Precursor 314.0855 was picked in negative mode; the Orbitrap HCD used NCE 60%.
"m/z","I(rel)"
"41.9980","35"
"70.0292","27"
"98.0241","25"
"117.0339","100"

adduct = [M-H]-
candidate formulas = C17H17NO3S (-0.4 ppm), C15H11F2N5O (-1.2 ppm), C14H15F2NO5 (+3.0 ppm), C11H20Cl2FN3O2 (+3.5 ppm); 25 CHNOPSFCl formulas within 5 ppm
formula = C17H17NO3S
groups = amide, alcohol, benzene ring, furan, thiophene
smiles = CC(O)(CNC(=O)c1cc2ccccc2o1)Cc1ccsc1
